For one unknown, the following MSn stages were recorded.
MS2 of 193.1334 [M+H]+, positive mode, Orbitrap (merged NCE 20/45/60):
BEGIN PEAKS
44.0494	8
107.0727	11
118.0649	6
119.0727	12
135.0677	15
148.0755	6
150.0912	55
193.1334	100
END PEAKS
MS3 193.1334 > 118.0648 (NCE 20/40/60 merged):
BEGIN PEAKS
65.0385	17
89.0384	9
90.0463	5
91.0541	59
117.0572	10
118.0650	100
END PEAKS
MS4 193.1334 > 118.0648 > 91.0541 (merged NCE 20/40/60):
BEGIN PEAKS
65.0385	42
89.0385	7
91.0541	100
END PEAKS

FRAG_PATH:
C11H17N2O+ -(C3H9NO)-> C8H8N+ -(CHN)-> C7H7+
1. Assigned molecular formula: C11H16N2O
2. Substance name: 1-(3-Methoxyphenyl)piperazine
3. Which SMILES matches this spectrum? O(C)c1cccc(N2CCNCC2)c1
